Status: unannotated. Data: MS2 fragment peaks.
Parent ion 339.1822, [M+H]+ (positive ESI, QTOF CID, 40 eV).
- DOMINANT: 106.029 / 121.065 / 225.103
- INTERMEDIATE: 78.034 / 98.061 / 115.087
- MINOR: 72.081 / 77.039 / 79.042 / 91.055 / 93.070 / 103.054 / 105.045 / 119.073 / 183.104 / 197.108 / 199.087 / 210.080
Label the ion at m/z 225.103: C14H13N2O+. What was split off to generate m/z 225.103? C5H10N2O. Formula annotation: C19H22N4O2. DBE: 11. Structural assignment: CC(NC(=O)N1CCCC1)c1ccc(NC(=O)c2ccncc2)cc1.
